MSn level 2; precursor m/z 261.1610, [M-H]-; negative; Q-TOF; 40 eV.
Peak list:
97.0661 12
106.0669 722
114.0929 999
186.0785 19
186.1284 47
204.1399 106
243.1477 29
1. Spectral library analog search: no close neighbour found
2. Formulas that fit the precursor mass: C15H22N2O2 (+0.6 ppm), C8H22N8S (-2.0 ppm), C14H27ClO2 (-6.4 ppm), C8H19FN8O (+6.4 ppm); 8 CHNOPSFCl formulas within 10 ppm
3. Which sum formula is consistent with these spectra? C15H22N2O2
4. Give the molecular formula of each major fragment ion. 204.1399 C13H18NO-, 186.1284 C13H16N-, 114.0929 C6H12NO-, 106.0669 C7H8N-
5. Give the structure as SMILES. CNC(=O)c1cccc(NC(=O)CCC(C)C)c1C
